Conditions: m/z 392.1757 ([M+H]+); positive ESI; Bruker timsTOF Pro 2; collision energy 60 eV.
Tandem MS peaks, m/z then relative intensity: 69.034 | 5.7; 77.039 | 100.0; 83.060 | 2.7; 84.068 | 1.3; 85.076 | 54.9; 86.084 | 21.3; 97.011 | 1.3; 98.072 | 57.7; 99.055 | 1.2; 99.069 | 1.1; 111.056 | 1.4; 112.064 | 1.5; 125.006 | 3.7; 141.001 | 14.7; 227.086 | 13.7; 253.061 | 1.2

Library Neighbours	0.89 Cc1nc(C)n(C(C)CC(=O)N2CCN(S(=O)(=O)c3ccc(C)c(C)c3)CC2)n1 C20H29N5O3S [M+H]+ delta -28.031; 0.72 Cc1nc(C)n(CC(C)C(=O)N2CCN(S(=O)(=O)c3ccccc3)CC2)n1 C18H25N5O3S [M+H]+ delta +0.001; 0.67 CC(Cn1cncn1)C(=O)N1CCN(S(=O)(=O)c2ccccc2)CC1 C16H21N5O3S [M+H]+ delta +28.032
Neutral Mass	391.1678
Candidate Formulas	C18H25N5O3S (+1.6 ppm), C17H27ClF5NO (-4.4 ppm), C23H25N3OS (-8.7 ppm), C12H30FN5O4S2 (-10.0 ppm); 97 CHNOPSFCl formulas within 10 ppm
Formula	C18H25N5O3S
Fragments	141.001 C6H5O2S+; 98.072 C4H8N3+; 86.084 C4H10N2+; 85.076 C4H9N2+; 77.039 C6H5+
Diagnostic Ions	77.039 = phenyl
Groups	amide; sulfonamide; benzene ring; piperazine
Smiles	Cc1nc(C)n(C(C)CC(=O)N2CCN(S(=O)(=O)c3ccccc3)CC2)n1
